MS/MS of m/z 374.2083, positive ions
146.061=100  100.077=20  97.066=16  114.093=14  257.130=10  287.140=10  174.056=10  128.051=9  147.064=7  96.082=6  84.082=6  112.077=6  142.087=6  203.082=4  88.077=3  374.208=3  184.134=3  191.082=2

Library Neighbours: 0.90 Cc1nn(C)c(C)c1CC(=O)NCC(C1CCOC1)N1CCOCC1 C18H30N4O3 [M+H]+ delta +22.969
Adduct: [M+H]+
Candidate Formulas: C17H28FN3O5 (-0.7 ppm), C20H27N3O4 (+2.3 ppm), C18H29F2N3OS (+2.9 ppm), C17H31ClF3NO2 (+4.0 ppm), C14H28N7O3P (+5.1 ppm); 53 CHNOPSFCl formulas within 10 ppm
Formula: C20H27N3O4
Groups: amide, lactam, tertiary amine, benzene ring, morpholine
Smiles: O=C(CC1C(=O)Nc2ccccc21)NCC(C1CCOC1)N1CCOCC1
Instrument: Bruker timsTOF Pro 2
Collision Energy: 40 eV
Ccs: 183.6
